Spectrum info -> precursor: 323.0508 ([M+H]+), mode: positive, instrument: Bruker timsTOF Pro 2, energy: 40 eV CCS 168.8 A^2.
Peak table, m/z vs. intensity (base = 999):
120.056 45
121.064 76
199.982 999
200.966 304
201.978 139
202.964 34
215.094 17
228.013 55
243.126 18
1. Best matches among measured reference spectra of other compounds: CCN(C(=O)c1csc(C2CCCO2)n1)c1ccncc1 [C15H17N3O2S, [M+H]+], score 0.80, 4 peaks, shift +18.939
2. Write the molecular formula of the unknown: C13H15BrN4O
3. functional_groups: amide, pyridine, pyrazole, aryl bromide
4. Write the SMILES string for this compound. CCN(C(=O)c1nn(C)c(C)c1Br)c1cccnc1
5. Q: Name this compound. 4-bromo-N-ethyl-1,5-dimethyl-N-(pyridin-3-yl)-1H-pyrazole-3-carboxamide
